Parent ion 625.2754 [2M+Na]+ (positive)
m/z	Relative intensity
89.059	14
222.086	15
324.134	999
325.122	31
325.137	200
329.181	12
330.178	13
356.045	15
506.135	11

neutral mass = 301.1426
formula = C16H19N3O3
precursor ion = C32H38N6NaO6+
smiles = CC(C)c1noc(CCC(=O)N2CCOc3ccccc32)n1
instrument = Bruker timsTOF Pro 2
collision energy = 20 eV
ccs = 235.1
